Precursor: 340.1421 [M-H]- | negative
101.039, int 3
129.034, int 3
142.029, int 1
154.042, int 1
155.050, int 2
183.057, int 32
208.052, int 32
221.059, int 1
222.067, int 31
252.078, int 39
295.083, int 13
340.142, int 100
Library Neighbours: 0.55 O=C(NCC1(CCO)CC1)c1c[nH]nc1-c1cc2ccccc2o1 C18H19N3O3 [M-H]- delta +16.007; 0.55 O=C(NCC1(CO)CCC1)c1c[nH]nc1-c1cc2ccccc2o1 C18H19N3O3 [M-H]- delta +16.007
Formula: C17H19N5O3
Precursor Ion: C17H18N5O3-
Fragments: 295.083 C15H11N4O3-; 252.078 C14H10N3O2-; 222.067 C13H8N3O-; 208.052 C12H6N3O-; 183.057 C11H7N2O-
Neutral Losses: C2H7N (dimethylamine or ethylamine) to 295.083
Name: 3-(1-benzofuran-2-yl)-N-{2-[(dimethylcarbamoyl)amino]ethyl}-1H-pyrazole-4-carboxamide
Smiles: CN(C)C(=O)NCCNC(=O)c1c[nH]nc1-c1cc2ccccc2o1
Instrument: Bruker timsTOF Pro 2
Collision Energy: stepped 20/40/60 eV
Ccs: 185.2
